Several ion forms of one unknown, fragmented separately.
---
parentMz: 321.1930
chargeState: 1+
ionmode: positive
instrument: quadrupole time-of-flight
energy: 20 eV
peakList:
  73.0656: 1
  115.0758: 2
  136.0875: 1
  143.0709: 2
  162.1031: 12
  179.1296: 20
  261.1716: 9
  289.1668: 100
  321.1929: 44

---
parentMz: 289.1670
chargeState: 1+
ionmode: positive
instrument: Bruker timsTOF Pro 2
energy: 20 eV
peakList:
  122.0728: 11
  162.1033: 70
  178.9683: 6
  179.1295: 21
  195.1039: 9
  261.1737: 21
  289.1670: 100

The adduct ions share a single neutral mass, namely 320.1857 from 321.1930 as [M+H]+, 320.1859 from 289.1670 as [M+H-CH3OH]+.
FORMULA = C16H24N4O3
FRAGMENTS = from the [M+H]+ precursor, 289.1668 C15H21N4O2+; 261.1716 C14H21N4O+; 179.1296 C9H15N4+; 162.1031 C9H12N3+
SMILES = c1cnnc(N2CCCN(C(=O)C(C)(C)CC(=O)OC)CC2)c1
